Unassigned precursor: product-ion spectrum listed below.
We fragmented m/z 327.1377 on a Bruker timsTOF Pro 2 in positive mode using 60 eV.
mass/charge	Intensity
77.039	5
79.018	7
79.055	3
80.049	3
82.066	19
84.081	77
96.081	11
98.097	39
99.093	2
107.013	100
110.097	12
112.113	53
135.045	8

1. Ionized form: [M+H]+
2. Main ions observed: 112.113 C7H14N+; 107.013 C6H3O2+; 98.097 C6H12N+; 84.081 C5H10N+; 82.066 C5H8N+
3. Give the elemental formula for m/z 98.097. C6H12N+
4. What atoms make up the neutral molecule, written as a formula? C15H22N2O4S
5. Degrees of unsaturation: 6
6. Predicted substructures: tertiary amine; sulfonamide; benzene ring; piperidine
7. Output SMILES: CCN1CCCC(NS(=O)(=O)c2cccc3c2OCCO3)C1
8. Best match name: N-(1-ethylpiperidin-3-yl)-2,3-dihydro-1,4-benzodioxine-5-sulfonamide
